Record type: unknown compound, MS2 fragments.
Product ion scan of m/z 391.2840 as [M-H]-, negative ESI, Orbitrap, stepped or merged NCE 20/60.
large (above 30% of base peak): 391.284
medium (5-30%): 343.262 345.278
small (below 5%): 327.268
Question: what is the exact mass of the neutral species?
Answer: 392.2927
Question: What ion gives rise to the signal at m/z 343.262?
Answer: C23H35O2-
Question: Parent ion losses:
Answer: CH2O2 (formic acid (or H2O + CO)) to 345.278
Question: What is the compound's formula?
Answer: C24H40O4
Question: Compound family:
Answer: Steroids and steroid derivatives / Bile acids, alcohols and derivatives
Question: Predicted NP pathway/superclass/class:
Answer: Terpenoids > Steroids
Question: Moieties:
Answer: carboxylic acid, alcohol, steroid-type tetracycle
Question: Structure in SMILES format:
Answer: C1CC2C(CC(O)C3(C)C(C(C)CCC(=O)O)CCC23)C2(C)CCC(O)CC12
Question: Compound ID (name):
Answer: Deoxycholic acid
Question: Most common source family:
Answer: Hominidae
